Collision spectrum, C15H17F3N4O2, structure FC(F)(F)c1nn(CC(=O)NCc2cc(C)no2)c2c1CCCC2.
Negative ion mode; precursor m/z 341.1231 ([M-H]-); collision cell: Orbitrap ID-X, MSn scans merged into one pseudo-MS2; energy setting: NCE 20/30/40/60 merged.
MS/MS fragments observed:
41.003 | 19% (C2HO-)
41.998 | 17% (CNO-)
66.035 | 7% (C4H4N-)
68.995 | 20% (CF3-)
96.009 | 44%
143.061 | 10% (C9H7N2-)
149.052 | 6% (C8H6FN2-)
163.067 | 18% (C9H8FN2-)
169.058 | 40% (C8H7F2N2-)
189.064 | 100% (C8H8F3N2-)
300.096 | 5% (C13H13F3N3O2-)
341.122 | 49% (C15H16F3N4O2-)
